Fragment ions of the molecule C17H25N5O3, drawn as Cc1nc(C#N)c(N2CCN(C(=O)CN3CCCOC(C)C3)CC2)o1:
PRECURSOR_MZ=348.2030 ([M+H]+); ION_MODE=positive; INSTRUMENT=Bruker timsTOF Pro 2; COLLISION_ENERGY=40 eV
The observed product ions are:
| m/z | rel. int. | ion |
|---|---|---|
| 70.066 | 4 | C4H8N+ |
| 84.081 | 40 | C5H10N+ |
| 86.097 | 42 | C5H12N+ |
| 100.076 | 7 | C5H10NO+ |
| 128.107 | 100 | C7H14NO+ |
| 191.093 | 2 | C9H11N4O+ |
| 205.109 | 9 | C10H13N4O+ |
